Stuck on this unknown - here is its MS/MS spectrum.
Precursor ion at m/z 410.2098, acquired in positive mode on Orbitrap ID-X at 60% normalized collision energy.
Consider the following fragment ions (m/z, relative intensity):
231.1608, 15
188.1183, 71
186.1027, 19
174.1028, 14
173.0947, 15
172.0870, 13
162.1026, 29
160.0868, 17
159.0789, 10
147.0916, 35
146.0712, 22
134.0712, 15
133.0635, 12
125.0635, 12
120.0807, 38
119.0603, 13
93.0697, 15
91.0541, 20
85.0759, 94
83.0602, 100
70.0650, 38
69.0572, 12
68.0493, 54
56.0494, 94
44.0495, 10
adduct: [M+H]+
formula: C21H24FN7O
name: 4-[1-(3-ETHYLPHENYL)-1H-1,2,3,4-TETRAZOL-5-YL]-N-(3-FLUORO-4-METHYLPHENYL)PIPERAZINE-1-CARBOXAMIDE
smiles: CCc1cccc(-n2nnnc2N2CCN(C(=O)Nc3ccc(C)c(F)c3)CC2)c1
